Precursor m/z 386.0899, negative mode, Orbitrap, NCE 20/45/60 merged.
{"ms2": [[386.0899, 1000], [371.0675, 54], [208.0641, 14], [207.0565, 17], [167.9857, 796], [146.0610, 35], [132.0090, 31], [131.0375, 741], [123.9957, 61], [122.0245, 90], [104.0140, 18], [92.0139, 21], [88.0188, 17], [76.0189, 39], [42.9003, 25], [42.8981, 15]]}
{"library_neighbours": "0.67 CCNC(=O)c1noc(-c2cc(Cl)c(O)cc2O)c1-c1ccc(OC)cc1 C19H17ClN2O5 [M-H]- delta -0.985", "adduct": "[M-H]-", "candidate_formulas": "C13H18F4N3O4P (+0.2 ppm), C14H18ClF4N3O3 (-0.3 ppm), C11H22ClN5O6S (-2.0 ppm), C14H23F2NO5S2 (-3.6 ppm), C19H18ClN3O4 (-3.6 ppm); 79 CHNOPSFCl formulas within 5 ppm", "formula": "C19H18ClN3O4", "precursor_ion": "C19H17ClN3O4-", "fragments": "371.0675 C18H14ClN3O4-", "class": "Azoles / Pyrazoles", "groups": "amide; phenol; methoxy; benzene ring; pyrazole; aryl chloride", "smiles": "CCNC(=O)c1[nH]nc(-c2cc(Cl)c(O)cc2O)c1-c1ccc(OC)cc1", "name": "5-(5-chloro-2,4-dihydroxyphenyl)-N-ethyl-4-(4-methoxyphenyl)-1H-pyrazole-3-carboxamide"}
